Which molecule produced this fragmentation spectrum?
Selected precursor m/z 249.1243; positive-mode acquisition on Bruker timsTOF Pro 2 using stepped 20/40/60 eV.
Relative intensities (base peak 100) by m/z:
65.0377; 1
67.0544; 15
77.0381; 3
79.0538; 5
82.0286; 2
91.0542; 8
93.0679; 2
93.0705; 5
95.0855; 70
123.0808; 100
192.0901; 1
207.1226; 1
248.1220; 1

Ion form [M+H-H2O]+; neutral M computed as 249.1243 + 17.0033 = 266.1276.
Against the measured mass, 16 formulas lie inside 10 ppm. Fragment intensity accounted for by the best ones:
C10H19FN2O5 -0.8 ppm, 94%
C13H18N2O4 +3.5 ppm, 99%
C11H15FN6O -5.8 ppm, 98%
C8H19ClN6O2 +6.7 ppm, 94%
C7H19N6O3P +7.4 ppm, 100%
Parsimony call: C13H18N2O4 (+3.5 ppm, RDBE 6) beats C7H19N6O3P, which covers the fragments equally but needs more heteroatom kinds.
Fragment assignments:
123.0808 C8H11O+, loss of C5H6N2O2
95.0855 C7H11+, loss of C6H6N2O3
93.0705 C7H9+, loss of C6H8N2O3
91.0542 C7H7+, loss of C6H10N2O3
67.0544 C5H7+, loss of C8H10N2O3
Interpreted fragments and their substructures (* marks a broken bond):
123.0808 *C(=O)C1CCCCCC1*
95.0855 *C1CCCCCC1*
93.0705 *C1CCCCCC1*
67.0544 *CCCCC*
The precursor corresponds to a C13H18N2O4 species with structure c1(C(=O)NC2CCCCCC2C(=O)O)cc(C)no1.
